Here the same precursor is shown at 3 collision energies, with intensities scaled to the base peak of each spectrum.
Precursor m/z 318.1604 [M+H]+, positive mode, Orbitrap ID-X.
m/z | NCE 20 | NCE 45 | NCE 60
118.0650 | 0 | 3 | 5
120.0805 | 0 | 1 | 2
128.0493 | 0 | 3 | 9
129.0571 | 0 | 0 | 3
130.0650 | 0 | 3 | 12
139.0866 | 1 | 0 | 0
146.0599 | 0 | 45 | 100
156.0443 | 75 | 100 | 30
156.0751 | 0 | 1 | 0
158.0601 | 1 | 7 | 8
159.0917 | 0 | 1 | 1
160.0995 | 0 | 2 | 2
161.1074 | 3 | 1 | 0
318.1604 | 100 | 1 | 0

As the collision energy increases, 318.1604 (C20H20N3O+) gives way to 146.0599 (C9H8NO+) as the dominant ion.
Fragments	156.0443 C10H6NO+, 146.0599 C9H8NO+, 130.0650 C9H8N+
Formula	C20H19N3O
Smiles	O=C(c1cncc2ccccc12)N1CCN(c2ccccc2)CC1
